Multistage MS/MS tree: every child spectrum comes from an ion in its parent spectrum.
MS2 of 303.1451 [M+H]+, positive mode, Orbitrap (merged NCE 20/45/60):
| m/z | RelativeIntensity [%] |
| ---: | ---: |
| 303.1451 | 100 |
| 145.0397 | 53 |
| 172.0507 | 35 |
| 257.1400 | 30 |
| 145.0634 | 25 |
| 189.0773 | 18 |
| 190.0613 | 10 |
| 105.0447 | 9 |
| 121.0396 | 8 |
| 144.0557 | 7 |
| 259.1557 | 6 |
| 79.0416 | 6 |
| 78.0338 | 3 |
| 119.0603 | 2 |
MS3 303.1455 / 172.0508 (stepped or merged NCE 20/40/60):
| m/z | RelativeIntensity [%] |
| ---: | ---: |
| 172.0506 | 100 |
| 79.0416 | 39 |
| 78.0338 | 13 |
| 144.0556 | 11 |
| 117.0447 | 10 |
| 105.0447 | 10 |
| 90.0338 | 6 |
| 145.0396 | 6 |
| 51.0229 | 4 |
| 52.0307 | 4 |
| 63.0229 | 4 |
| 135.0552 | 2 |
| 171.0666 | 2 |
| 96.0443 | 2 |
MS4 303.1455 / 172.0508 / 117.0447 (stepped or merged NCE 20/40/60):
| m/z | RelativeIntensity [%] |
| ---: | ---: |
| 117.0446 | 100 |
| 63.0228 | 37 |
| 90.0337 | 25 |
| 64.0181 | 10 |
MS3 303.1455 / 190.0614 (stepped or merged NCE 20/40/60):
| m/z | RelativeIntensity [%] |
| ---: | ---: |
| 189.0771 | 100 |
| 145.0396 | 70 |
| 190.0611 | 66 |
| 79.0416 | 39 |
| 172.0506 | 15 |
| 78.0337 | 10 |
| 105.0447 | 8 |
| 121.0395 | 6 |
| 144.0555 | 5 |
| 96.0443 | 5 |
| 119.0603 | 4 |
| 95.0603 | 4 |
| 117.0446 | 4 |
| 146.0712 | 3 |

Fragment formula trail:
C15H19N4O3+, minus C6H13NO2 gives C9H6N3O+, minus C2HNO gives C7H5N2+
C15H19N4O3+, minus C6H11NO gives C9H8N3O2+
Best-fit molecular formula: C15H18N4O3. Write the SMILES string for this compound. CCC(C)C(NC(=O)c1cnn(-c2cccnc2)c1)C(=O)O.
